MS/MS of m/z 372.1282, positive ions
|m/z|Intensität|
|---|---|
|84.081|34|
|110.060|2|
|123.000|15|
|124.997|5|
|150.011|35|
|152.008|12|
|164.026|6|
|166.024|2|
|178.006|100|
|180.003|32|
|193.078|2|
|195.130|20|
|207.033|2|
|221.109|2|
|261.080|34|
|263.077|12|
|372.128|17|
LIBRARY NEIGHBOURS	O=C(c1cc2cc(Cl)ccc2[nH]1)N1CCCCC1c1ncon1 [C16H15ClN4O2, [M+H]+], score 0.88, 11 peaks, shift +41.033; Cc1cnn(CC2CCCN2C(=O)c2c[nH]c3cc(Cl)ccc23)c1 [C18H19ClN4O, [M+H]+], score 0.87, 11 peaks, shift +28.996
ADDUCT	[M+H]+
NEUTRAL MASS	371.1201
CANDIDATE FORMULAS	C20H19ClFN3O (+2.3 ppm), C11H22ClF4N3O4 (-6.9 ppm), C18H21N5S2 (-7.9 ppm), C14H24ClF2N3O2S (-9.9 ppm); 98 CHNOPSFCl formulas within 10 ppm
FORMULA	C20H19ClFN3O
SMILES	O=C(c1[nH]c2ccccc2c1Cl)N1CCC(Nc2ccc(F)cc2)CC1
INSTRUMENT	Bruker timsTOF Pro 2
COLLISION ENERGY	20/40/60 eV combined
CCS	186.8
